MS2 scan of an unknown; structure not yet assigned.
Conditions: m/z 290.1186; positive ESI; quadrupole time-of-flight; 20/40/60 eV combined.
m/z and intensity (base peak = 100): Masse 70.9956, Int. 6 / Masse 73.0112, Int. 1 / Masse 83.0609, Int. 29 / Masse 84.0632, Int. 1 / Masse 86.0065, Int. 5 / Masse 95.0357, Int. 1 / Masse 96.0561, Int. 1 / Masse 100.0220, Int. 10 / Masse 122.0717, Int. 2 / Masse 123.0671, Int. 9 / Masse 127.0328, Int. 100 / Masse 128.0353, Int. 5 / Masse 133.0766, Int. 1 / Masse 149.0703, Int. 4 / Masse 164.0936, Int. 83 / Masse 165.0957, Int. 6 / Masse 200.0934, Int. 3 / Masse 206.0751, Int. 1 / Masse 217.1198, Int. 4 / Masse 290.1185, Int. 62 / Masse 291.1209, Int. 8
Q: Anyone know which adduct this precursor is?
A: [M+H]+
Q: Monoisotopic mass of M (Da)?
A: 289.1110
Q: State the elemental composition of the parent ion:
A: C12H16N7S+
Q: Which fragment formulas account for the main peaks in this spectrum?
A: 164.0936 C7H10N5+; 127.0328 C5H7N2S+; 100.0220 C4H6NS+
Q: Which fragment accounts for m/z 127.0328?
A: C5H7N2S+
Q: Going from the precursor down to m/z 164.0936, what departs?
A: C5H6N2S
Q: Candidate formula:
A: C12H15N7S
Q: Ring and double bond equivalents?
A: 9
Q: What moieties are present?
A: aniline nitrogen, thiazole, pyrimidine
Q: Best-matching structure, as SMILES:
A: c1(CC)cc(NCc2csc(NC)n2)n2ncnc2n1
